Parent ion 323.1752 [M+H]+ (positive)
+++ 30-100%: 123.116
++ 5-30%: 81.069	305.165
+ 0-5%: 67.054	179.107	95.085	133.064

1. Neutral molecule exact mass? 322.1681
2. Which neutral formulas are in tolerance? C20H22N2O2 (-0.6 ppm), C17H26ClF3 (+1.3 ppm), C14H28Cl2N4 (-3.7 ppm), C13H19FN8O (+4.2 ppm), C17H23FN2O3 (-4.2 ppm); 14 CHNOPSFCl formulas within 5 ppm
3. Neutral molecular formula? C20H22N2O2
4. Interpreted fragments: 305.165 C20H21N2O+; 81.069 C6H9+; 67.054 C5H7+
5. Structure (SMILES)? CC1CN(C(=O)c2ccccc2)C(C)CN1C(=O)c1ccccc1
6. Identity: 1,4-dibenzoyl-2,5-dimethylpiperazine
7. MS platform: Orbitrap ID-X
8. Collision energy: NCE 45
